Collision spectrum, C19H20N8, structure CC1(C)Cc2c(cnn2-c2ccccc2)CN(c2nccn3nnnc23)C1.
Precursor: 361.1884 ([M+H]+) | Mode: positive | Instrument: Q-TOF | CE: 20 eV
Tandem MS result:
333.183=100
361.189=42
171.093=38
96.056=26
162.091=19
213.140=14
110.072=11
211.124=8
228.137=7
306.172=7
238.134=7
240.125=5
CCS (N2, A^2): 185.6
